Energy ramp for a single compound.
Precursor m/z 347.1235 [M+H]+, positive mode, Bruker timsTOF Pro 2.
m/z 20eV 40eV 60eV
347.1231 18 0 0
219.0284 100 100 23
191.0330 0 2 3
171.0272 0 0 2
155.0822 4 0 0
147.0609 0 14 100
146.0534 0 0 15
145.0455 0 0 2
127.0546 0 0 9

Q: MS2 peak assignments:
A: 219.0284 C12H8FOS+
Q: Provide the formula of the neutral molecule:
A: C18H19FN2O2S
Q: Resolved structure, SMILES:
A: Cc1cc(C(=O)N2CCC(C(N)=O)CC2)sc1-c1ccc(F)cc1
